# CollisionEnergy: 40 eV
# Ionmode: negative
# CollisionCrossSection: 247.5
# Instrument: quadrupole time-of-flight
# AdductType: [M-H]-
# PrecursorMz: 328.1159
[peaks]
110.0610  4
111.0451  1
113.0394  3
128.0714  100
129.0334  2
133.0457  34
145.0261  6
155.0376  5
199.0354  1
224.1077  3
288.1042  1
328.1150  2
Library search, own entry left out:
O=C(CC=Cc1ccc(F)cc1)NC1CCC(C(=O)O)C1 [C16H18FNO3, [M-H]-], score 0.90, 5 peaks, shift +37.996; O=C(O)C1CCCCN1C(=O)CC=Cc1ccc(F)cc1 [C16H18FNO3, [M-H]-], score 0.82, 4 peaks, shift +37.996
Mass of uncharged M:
329.1239
Which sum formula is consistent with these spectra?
C16H18F3NO3
Assign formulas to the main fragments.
145.0261 C7H4F3-; 133.0457 C9H6F-; 128.0714 C6H10NO2-; 113.0394 C9H5-; 110.0610 C6H8NO-
SMILES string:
C(=O)(O)C1CCC(NC(=O)CCc2ccccc2C(F)(F)F)C1
